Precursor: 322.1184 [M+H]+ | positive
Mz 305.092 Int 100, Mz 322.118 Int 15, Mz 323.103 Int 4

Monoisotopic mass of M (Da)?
321.1113
Based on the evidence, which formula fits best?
C18H15N3O3
Precursor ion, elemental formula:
C18H16N3O3+
Q: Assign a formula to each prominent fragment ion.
305.092 C18H13N2O3+
Propose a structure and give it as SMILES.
Cn1c(=O)cc(C(=O)Nc2ccc(C(N)=O)cc2)c2ccccc21
Known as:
N-(4-carbamoylphenyl)-1-methyl-2-oxo-1,2-dihydroquinoline-4-carboxamide
Instrument:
Orbitrap ID-X
Which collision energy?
NCE 15
